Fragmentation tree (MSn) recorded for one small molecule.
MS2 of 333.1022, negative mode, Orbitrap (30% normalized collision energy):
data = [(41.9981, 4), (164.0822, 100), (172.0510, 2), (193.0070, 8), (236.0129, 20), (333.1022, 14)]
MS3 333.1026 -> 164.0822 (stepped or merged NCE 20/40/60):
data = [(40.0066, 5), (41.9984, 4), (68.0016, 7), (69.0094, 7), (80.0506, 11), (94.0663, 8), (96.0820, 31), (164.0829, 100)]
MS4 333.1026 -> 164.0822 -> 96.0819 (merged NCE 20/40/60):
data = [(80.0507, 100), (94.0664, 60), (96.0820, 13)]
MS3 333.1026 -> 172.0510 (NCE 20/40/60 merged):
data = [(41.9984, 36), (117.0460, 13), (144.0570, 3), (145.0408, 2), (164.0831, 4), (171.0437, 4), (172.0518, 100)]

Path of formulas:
C15H17N4O3S- -(C7H7NO2S)-> C8H10N3O- -(C2N2O)-> C6H10N-
{"adduct": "[M-H]-", "formula": "C15H18N4O3S", "smiles": "CCC(C#N)(CC)c1nc(Cc2cccc(S(N)(=O)=O)c2)no1"}
